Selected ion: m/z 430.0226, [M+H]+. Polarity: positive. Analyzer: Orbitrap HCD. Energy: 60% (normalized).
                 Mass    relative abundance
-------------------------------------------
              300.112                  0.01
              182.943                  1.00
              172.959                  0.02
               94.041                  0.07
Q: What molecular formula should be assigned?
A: C19H16BrN3O2S
Q: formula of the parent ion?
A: C19H17BrN3O2S+
Q: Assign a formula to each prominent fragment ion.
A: 182.943 C7H4BrO+
Q: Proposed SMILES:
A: c1cc(-n2nc3c(c2NC(=O)c2ccccc2Br)C[S+]([O-])C3)ccc1C
